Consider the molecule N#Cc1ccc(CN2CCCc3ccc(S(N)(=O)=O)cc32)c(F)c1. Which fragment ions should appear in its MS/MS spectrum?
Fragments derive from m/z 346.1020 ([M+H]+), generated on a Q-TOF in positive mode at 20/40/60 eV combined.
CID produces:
117.0584 (6), 130.0657 (11), 131.0733 (7, C9H9N+), 132.0814 (9), 134.0407 (3, C8H5FN+), 147.0924 (2), 211.0540 (39), 212.0622 (100), 265.1146 (2, C17H14FN2+), 266.1222 (7, C17H15FN2+), 346.1030 (7, C17H17FN3O2S+)
